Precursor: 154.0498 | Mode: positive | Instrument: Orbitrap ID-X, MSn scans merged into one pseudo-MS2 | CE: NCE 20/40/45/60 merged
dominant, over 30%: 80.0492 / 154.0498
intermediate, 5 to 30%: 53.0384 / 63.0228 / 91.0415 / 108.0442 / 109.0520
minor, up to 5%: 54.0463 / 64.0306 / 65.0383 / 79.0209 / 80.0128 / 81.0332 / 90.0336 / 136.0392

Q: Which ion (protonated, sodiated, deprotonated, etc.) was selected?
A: [M+H]+
Q: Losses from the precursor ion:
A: CH2O2 (formic acid (or H2O + CO)) to 108.0442
Q: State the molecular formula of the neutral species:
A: C7H7NO3
Q: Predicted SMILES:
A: O=C(O)Cc1ccc(=O)[nH]c1
